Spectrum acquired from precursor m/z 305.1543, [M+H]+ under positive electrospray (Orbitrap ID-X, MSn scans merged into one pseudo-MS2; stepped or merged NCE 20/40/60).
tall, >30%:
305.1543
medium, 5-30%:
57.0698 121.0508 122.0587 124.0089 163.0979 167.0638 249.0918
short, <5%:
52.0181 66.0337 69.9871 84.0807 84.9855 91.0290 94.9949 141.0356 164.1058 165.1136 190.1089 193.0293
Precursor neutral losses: C4H8 (butene) to 249.0918
Formula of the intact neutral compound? C14H20N6S
Does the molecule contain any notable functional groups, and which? pyrazole
Compound: 3-tert-butyl-6-(3-isobutyl-1H-pyrazol-5-yl)[1,2,4]triazolo[3,4-b][1,3,4]thiadiazole
Which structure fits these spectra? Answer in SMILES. CC(C)Cc1cc(-c2nn3c(C(C)(C)C)nnc3s2)n[nH]1
